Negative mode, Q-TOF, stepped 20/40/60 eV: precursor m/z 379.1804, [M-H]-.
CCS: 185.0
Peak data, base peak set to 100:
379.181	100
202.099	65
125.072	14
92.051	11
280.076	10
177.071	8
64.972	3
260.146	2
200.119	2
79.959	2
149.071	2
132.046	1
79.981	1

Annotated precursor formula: C18H27N4O3S-. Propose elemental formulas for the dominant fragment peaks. 280.076 C12H14N3O3S-; 202.099 C11H12N3O-; 125.072 C6H9N2O-; 92.051 C6H6N-. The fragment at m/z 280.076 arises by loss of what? C6H13N. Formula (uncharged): C18H28N4O3S. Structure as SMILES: O=C(CN1CCN(S(=O)(=O)N2CCCCCC2)CC1)Nc1ccccc1.
